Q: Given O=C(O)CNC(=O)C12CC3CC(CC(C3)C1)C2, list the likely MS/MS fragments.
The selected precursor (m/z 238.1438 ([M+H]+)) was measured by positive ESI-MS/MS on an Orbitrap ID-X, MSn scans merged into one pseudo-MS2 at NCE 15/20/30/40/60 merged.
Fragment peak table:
79.054  21 "C6H7+" | 81.070  8 "C6H9+" | 91.054  10 | 93.070  23 "C7H9+" | 95.049  11 | 107.085  11 "C8H11+" | 135.117  100 "C10H15+" | 238.144  27 "C13H20NO3+".
